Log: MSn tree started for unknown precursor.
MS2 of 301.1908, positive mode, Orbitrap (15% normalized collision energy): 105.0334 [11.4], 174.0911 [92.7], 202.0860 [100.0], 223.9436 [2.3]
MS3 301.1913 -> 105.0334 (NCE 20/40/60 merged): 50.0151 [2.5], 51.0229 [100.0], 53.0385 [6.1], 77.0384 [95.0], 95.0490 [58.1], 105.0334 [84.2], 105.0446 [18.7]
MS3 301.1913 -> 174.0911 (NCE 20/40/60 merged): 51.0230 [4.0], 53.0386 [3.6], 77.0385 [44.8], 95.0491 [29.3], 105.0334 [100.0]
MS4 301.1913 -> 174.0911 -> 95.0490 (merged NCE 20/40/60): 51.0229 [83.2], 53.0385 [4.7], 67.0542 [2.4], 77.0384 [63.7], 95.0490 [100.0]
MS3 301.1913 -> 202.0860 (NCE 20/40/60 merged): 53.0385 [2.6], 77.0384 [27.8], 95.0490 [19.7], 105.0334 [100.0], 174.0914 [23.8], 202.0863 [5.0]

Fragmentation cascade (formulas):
C18H25N2O2+ -(C11H20N2O)-> C7H5O+
C18H25N2O2+ -(C7H13NO)-> C11H12NO+ -(C5H5N)-> C6H7O+
C18H25N2O2+ -(C6H13N)-> C12H12NO2+
Anyone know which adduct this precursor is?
[M+H]+
Which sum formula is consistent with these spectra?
C18H24N2O2
Structure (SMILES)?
CC1CCN(C(=O)C2CCCN2C(=O)c2ccccc2)CC1
